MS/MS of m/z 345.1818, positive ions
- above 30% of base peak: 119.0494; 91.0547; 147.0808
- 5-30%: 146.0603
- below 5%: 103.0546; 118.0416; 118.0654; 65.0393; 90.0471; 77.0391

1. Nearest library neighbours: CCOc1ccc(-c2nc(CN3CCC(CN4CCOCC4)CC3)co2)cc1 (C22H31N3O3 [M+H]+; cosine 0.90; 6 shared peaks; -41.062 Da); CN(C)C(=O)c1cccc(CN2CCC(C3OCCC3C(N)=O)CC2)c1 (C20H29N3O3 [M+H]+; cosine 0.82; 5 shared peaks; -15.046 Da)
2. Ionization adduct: [M+H]+
3. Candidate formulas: C17H29O5P (-2.1 ppm), C19H24N2O4 (+2.7 ppm), C14H30F2N2OS2 (-6.5 ppm), C16H28N2O4S (-7.1 ppm), C18H27F2O2P (+8.3 ppm); 53 CHNOPSFCl formulas within 10 ppm
4. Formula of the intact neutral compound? C19H24N2O4
5. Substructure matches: tertiary amine; benzene ring; morpholine
6. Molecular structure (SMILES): CCOc1ccc(-c2nc(CN3CCOC4COCCC43)co2)cc1
7. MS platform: Bruker timsTOF Pro 2
8. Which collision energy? 60 eV
9. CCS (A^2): 189.2
